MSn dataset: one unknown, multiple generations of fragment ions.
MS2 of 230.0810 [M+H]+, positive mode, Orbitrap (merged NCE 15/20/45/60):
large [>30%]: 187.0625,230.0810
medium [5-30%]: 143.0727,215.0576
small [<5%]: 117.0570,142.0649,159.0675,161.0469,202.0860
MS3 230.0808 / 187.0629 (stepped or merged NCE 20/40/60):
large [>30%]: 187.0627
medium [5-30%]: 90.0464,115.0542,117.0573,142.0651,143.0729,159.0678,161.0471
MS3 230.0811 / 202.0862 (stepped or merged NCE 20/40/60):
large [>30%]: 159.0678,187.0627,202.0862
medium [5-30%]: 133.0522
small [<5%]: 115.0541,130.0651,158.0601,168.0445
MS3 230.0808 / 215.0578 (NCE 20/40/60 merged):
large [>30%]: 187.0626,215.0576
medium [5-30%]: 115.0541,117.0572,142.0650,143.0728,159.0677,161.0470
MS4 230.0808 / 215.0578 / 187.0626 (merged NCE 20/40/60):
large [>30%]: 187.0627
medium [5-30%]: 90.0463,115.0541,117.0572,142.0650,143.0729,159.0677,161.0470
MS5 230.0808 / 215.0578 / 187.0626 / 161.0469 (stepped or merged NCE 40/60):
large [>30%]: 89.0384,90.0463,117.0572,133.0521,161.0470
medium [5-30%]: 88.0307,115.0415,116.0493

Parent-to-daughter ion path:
C13H12NO3+, minus C2H3O gives C11H9NO2+
C13H12NO3+, minus CO gives C12H12NO2+
C13H12NO3+, minus CH3 gives C12H9NO3+, minus CO gives C11H9NO2+, minus C2H2 gives C9H7NO2+
Formula	C13H11NO3
Smiles	COc1ccc(-c2cncc(C(=O)O)c2)cc1
